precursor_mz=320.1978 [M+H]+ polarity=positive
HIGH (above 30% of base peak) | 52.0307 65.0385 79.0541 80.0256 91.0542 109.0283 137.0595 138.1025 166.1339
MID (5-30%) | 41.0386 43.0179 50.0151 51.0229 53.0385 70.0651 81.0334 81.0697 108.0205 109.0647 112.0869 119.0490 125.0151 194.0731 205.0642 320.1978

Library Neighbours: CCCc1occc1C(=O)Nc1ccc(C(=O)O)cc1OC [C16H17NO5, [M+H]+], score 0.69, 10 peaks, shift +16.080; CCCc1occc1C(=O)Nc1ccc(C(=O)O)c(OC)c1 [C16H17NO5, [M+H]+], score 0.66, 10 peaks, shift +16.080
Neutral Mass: 319.1896
Formula: C17H25N3O3
Fragments: 166.1339 C9H16N3+, 137.0595 C8H9O2+, 91.0542 C7H7+, 65.0385 C5H5+, 52.0307 C4H4+
Smiles: CCCc1occc1C(=O)N1CCC(N2CCCNC2=O)CC1
Instrument: Orbitrap ID-X, MSn scans merged into one pseudo-MS2
Collision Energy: NCE 20/30/40/60 merged
